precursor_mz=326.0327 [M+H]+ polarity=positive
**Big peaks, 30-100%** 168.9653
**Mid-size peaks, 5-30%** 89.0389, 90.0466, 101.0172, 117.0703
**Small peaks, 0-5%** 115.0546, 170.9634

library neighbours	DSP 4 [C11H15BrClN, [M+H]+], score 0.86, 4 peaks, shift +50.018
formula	C13H16BrN3S
precursor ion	C13H17BrN3S+
smiles	CCC(NCc1nnc(C)s1)c1ccccc1Br
name	[1-(2-bromophenyl)propyl][(5-methyl-1,3,4-thiadiazol-2-yl)methyl]amine
instrument	Bruker timsTOF Pro 2
collision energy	60 eV
ccs	165.1
